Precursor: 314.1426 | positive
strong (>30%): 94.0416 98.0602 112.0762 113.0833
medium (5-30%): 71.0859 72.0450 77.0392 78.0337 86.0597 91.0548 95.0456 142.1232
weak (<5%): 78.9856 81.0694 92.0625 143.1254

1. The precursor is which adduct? [M+H]+
2. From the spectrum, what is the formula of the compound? C15H23NO4S
3. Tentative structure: CCC(C)(C)C(=O)NCCOc1ccc(S(C)(=O)=O)cc1
4. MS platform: Bruker timsTOF Pro 2
5. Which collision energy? 60 eV
6. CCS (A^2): 179.8
